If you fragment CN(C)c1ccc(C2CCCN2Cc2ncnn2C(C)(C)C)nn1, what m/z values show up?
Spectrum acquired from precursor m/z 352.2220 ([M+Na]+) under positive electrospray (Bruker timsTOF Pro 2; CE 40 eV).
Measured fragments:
**>30%** 215.1273 / 296.1601
**<5%** 186.0891
Ion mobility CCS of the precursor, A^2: 189.2
